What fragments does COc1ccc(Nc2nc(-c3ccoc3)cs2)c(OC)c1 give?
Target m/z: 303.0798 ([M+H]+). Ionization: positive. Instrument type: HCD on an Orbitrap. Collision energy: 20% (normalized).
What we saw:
* '140.016','0.02'
* '165.010','0.02' = C7H5N2OS+
* '261.067','0.22' = C13H13N2O2S+
* '303.079','1.00' = C15H15N2O3S+
